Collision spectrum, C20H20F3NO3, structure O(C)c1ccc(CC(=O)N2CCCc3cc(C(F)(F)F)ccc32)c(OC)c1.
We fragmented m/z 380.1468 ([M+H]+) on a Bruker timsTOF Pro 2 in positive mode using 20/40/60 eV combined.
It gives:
77.039: 42 C6H5+
91.055: 106 C7H7+
121.065: 364 C8H9O+
151.076: 999
174.053: 66 C8H7F3N+
202.084: 51 C10H11F3N+
380.148: 299 C20H21F3NO3+
Ion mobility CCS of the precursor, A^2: 187.7
